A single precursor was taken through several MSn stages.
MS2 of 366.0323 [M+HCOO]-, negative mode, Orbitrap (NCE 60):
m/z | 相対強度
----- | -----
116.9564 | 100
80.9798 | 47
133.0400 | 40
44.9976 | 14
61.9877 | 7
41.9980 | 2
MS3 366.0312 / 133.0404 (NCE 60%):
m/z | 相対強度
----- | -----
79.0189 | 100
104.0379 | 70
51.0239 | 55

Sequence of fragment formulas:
C15H13ClN3O4S-, minus C8H8ClNO3S gives C7H5N2O-
1. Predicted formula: C14H12ClN3O2S
2. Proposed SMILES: O=C(NCCn1cc(-c2ccoc2)cn1)c1ccc(Cl)s1
